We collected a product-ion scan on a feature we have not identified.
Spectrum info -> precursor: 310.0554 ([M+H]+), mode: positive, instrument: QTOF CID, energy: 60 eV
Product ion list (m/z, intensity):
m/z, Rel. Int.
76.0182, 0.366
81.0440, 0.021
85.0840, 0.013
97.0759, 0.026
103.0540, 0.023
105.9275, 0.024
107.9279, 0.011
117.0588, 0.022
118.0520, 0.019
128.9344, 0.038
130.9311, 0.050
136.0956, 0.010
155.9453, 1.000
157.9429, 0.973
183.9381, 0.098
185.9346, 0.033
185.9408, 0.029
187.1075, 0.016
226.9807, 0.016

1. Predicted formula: C13H16BrN3O
2. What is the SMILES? O=C(c1cncc(Br)c1)N1CCN(C2CC2)CC1
3. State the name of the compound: 1-(5-bromopyridine-3-carbonyl)-4-cyclopropylpiperazine
